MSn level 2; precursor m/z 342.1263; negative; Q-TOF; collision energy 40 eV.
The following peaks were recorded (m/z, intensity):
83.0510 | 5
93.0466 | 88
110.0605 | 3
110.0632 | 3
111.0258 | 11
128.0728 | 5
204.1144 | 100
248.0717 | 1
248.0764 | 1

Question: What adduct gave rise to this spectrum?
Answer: [M-H]-
Question: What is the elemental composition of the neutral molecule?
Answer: C18H18FN3O3
Question: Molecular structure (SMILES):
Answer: O=C(Nc1ccccn1)C1CCCN(C(=O)c2ccc(O)c(F)c2)C1
